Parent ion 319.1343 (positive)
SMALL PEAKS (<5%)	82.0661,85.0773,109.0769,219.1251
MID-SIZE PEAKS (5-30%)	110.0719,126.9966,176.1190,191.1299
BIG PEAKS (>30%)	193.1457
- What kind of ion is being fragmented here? [M+H]+
- Formula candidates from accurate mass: C9H21F2N4O4P (+0.6 ppm), C14H18N6OS (+2.3 ppm), C16H24F2S2 (-5.4 ppm); 53 CHNOPSFCl formulas within 10 ppm
- Deduce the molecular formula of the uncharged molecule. C14H18N6OS
- What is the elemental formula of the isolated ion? C14H19N6OS+
- What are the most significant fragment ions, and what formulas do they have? 193.1457 C10H17N4+; 176.1190 C10H14N3+; 126.9966 C4H3N2OS+
- List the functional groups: urea, piperidine, thiazole
- SMILES: n1nc2n(c1C1CCN(C(=O)Nc3nccs3)CC1)CCC2
- Instrument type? Bruker timsTOF Pro 2
- Energy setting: 40 eV
- Collision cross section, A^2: 171.0
